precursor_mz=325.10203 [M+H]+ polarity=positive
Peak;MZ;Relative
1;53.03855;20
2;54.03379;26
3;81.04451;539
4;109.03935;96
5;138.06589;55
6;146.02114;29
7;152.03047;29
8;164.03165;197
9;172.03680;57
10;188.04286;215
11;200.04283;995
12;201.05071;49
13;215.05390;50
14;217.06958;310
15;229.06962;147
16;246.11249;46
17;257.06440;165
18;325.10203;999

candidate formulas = C13H11F3N6O (+0.3 ppm), C15H14F6O (-0.4 ppm), C10H20F3O6P (-0.6 ppm), C13H19F3N2S2 (+1.8 ppm); 38 CHNOPSFCl formulas within 5 ppm
formula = C13H11F3N6O
groups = amide; pyridine; imidazole; trifluoromethyl
smiles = O=C(Cn1ccnc1)NCc1nnc2cc(C(F)(F)F)ccn12
instrument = Orbitrap ID-X
collision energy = stepped or merged NCE 20/30/60
